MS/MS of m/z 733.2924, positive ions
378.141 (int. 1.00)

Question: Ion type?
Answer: [2M+Na]+
Question: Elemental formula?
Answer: C17H20F3N3O2
Question: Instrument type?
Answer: Bruker timsTOF Pro 2
Question: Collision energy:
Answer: 40 eV
Question: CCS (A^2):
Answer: 280.6
